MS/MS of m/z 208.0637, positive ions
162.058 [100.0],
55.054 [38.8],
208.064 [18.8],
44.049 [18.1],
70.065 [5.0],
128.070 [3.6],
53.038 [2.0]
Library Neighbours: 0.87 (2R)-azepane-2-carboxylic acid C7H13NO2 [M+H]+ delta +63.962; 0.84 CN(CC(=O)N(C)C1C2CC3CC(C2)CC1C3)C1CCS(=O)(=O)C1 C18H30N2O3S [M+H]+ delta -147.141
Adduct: [M+H]+
Neutral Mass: 207.0565
Formula: C7H13NO4S
Precursor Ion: C7H14NO4S+
Rdbe: 2
Groups: carboxylic acid; sulfone; tertiary amine
Smiles: C1CC(N(C)CC(=O)O)CS1(=O)=O
Instrument: Orbitrap ID-X, MSn scans merged into one pseudo-MS2
Collision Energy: merged NCE 20/30/40/60
